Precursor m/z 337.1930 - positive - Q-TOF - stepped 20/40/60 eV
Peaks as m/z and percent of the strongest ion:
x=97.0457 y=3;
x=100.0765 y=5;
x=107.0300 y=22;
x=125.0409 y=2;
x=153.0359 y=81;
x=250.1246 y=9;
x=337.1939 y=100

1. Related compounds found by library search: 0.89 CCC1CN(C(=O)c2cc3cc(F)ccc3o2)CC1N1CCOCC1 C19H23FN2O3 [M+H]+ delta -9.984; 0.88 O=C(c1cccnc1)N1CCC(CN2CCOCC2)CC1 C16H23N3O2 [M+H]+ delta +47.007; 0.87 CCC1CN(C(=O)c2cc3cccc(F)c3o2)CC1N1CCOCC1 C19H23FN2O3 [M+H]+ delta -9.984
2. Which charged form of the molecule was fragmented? [M+H]+
3. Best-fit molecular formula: C18H25FN2O3
4. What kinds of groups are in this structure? amide; alcohol; tertiary amine; benzene ring; piperidine; morpholine; aryl fluoride
5. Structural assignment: O=C(c1ccc(CO)c(F)c1)N1CCCC(CN2CCOCC2)C1
